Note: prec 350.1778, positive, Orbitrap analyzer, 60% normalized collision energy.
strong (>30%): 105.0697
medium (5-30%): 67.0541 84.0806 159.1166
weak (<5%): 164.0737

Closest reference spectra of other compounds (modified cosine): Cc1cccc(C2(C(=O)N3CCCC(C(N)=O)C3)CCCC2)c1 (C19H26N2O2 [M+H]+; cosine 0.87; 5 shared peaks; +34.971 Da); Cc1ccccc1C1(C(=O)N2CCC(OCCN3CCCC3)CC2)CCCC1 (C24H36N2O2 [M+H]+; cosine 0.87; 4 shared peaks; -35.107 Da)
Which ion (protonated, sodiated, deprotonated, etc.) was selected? [M+H]+
Candidate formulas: C14H28ClN5OS (+0.6 ppm), C19H27NO3S (-1.8 ppm), C17H21F2N5O (-2.6 ppm), C11H26ClF2N5O3 (+3.7 ppm), C19H24FNO4 (+4.5 ppm); 19 CHNOPSFCl formulas within 5 ppm
Proposed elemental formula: C19H27NO3S
Ring/double-bond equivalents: 7
Proposed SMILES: Cc1cccc(C2(C(=O)N3CCCC(S(C)(=O)=O)C3)CCCC2)c1
